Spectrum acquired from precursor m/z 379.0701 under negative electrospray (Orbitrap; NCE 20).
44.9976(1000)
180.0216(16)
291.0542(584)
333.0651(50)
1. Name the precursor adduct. [M+HCOO]-
2. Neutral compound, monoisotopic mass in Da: 334.0720
3. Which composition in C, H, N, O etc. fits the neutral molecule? C16H15ClN2O4
4. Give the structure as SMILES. O=C(NCCN1Cc2cc(Cl)ccc2OCC1=O)c1ccoc1
